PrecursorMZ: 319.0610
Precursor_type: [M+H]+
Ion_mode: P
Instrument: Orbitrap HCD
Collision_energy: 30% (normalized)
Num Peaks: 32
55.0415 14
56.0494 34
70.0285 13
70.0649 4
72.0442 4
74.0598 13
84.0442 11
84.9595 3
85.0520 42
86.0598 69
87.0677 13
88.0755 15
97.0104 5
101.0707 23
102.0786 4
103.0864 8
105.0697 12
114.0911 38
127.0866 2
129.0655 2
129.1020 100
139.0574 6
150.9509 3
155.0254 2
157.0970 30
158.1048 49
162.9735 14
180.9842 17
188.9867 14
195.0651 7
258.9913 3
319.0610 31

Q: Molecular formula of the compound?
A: C13H16Cl2N2O3
Q: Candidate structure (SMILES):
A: N(C(=O)C(C)Oc1ccc(Cl)cc1Cl)N1CCOCC1
